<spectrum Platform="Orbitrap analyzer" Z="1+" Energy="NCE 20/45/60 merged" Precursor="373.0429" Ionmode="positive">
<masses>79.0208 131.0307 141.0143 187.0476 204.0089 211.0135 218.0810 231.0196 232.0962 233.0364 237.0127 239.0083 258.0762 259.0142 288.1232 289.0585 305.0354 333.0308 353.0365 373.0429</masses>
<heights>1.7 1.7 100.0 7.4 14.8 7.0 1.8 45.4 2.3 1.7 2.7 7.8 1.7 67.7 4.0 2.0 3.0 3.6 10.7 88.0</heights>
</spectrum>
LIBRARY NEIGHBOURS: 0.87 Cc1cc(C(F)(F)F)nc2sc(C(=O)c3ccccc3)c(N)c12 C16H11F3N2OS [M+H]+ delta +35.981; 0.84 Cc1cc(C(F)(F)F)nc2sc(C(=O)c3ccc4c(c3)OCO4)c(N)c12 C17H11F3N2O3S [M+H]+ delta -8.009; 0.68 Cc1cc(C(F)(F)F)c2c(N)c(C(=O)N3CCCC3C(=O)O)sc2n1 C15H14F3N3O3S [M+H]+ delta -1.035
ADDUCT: [M+H]+
NEUTRAL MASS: 372.0356
CANDIDATE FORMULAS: C16H9F5N2OS (+0.1 ppm), C15H17ClN2O3S2 (-3.5 ppm), C10H14FN2O10P (-3.7 ppm); 105 CHNOPSFCl formulas within 5 ppm
FORMULA: C16H9F5N2OS
FRAGMENTS: 353.0365 C16H9F4N2OS+; 259.0142 C10H6F3N2OS+; 239.0083 C10H5F2N2OS+; 231.0196 C9H6F3N2S+; 141.0143 C7H3F2O+
RDBE: 11
SMILES: FC(F)(F)c1cc(C)c2c(N)c(C(=O)c3ccc(F)cc3F)sc2n1
